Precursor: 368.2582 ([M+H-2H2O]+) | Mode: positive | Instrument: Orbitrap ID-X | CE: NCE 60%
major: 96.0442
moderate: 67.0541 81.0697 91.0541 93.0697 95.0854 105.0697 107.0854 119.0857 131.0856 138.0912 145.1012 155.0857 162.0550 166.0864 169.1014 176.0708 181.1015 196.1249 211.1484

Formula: C24H37NO4
Groups: lactam, ketone, alcohol, methoxy
Smiles: COC1CC(=O)C23C(=O)NC(CC(C)C)C2C(C)C(C)=CC3C=C(C)CCC1O
